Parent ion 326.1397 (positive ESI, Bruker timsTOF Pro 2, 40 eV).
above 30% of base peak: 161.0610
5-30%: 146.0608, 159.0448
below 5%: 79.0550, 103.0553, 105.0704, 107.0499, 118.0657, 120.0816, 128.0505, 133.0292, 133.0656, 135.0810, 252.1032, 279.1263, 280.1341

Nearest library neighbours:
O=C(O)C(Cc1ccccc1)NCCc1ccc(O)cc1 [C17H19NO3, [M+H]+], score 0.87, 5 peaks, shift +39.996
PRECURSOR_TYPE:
[M+H]+
What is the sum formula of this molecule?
C19H19NO4
Which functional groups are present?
carboxylic acid; amide; benzene ring
Enter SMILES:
CC1Cc2cc(C(=O)Nc3cccc(C(C)C(=O)O)c3)ccc2O1
